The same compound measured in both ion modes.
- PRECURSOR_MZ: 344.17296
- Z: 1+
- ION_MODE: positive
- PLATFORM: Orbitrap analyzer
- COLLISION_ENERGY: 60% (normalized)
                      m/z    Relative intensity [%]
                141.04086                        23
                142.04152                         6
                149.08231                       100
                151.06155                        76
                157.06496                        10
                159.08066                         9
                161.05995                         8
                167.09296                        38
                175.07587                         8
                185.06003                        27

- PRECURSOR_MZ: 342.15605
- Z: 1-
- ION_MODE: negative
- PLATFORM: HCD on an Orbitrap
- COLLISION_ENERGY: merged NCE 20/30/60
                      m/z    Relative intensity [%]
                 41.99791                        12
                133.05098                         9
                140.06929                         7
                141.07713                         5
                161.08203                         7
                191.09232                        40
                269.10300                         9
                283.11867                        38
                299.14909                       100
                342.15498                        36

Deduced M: 343.1657 from 344.17296 as [M+H]+, 343.1633 from 342.15605 as [M-H]-.
1. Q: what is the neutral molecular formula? C17H21N5O3
2. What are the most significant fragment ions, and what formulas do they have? from the [M-H]- precursor, 299.14909 C16H19N4O2-; 283.11867 C15H15N4O2-; 191.09232 C9H11N4O-; 133.05098 C6H5N4-; 41.99791 CNO-
3. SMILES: COc1ccc(C2C(C(N)=O)=C(C)Nc3nc(CCCO)nn32)cc1
